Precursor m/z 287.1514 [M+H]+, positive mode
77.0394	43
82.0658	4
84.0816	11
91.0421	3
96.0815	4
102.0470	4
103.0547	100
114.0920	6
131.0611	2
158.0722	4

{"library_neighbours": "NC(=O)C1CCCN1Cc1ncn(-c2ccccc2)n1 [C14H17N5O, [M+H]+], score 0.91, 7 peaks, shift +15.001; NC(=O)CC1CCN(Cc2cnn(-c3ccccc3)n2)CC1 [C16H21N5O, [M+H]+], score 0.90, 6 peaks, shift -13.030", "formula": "C15H18N4O2", "groups": "carboxylic acid; tertiary amine; benzene ring; pyrrolidine", "name": "2-methyl-1-[(1-phenyl-1H-1,2,4-triazol-3-yl)methyl]pyrrolidine-2-carboxylic acid", "smiles": "c1cccc(-n2cnc(CN3CCCC3(C)C(=O)O)n2)c1", "instrument": "Bruker timsTOF Pro 2", "collision_energy": "60 eV"}
